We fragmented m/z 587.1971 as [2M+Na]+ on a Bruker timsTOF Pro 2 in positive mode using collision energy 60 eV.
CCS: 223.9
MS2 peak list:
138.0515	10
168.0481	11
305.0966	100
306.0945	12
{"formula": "C13H18N2O3S", "fragments": "168.0481 C8H10NOS+", "groups": "carboxylic acid; amide; pyrrolidine; thiazole", "smiles": "n1c(CCCC(=O)N2CCC(C(=O)O)C2)csc1C"}
